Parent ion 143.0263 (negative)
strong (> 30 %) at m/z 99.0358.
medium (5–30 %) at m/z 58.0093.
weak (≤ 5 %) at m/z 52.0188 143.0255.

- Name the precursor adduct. [M-H]-
- Mass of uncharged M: 144.0335
- Which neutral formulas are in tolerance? C5H5FN2O2 (+0.5 ppm), C6H9O2P (-3.1 ppm), C7H9ClO (-4.3 ppm)
- Provide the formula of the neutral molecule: C5H5FN2O2
- Structural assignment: Cc1[nH]nc(C(=O)O)c1F
- Common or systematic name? 4-fluoro-5-methyl-1H-pyrazole-3-carboxylic acid
- MS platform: Orbitrap ID-X
- CE: NCE 15
